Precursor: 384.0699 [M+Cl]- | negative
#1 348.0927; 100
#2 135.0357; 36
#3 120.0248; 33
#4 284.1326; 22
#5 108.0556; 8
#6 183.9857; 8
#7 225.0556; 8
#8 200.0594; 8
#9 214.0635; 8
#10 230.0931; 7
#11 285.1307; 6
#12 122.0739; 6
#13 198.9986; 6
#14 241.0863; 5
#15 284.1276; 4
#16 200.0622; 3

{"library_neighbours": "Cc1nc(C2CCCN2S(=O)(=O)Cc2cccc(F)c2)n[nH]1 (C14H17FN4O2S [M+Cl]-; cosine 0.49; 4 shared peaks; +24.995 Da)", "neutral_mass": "349.1009", "formula": "C15H16FN5O2S", "precursor_ion": "C15H16ClFN5O2S-", "smiles": "CN1CCN(S(=O)(=O)c2ccc(F)cc2C#N)CC1c1ncc[nH]1", "instrument": "Bruker timsTOF Pro 2", "collision_energy": "20/40/60 eV combined", "ccs": "177.8"}
